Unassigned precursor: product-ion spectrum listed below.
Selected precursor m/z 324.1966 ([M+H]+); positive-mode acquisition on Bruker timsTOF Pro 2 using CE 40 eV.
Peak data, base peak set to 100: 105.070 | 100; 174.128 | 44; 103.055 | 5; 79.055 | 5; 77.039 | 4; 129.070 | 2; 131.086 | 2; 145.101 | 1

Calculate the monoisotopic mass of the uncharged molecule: 323.1885. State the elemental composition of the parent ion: C21H26NO2+. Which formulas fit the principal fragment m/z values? 174.128 C12H16N+; 105.070 C8H9+; 103.055 C8H7+. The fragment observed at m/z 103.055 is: C8H7+. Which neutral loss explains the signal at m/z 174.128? C9H10O2. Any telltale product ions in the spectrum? 77.039 = phenyl. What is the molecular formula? C21H25NO2. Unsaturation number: 10. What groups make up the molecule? amide, alcohol, benzene ring, piperidine. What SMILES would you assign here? CC(C(=O)N1CCC(c2ccccc2CO)CC1)c1ccccc1.
